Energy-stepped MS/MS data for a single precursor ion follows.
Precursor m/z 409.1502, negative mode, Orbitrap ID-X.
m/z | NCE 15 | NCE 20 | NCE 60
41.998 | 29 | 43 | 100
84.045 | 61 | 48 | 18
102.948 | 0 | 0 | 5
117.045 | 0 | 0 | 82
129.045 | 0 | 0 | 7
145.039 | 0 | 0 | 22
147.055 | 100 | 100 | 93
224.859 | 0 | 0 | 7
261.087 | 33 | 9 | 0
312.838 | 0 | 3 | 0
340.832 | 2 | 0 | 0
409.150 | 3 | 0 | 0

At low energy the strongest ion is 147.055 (C8H7N2O-), but at high energy 41.998 (CNO-) outgrows it.
Adduct: [M-H]-
Formula: C21H22N4O5
Smiles: O=C(CCCNC(=O)N1CC(=O)Nc2ccccc21)NCc1ccc2c(c1)OCO2
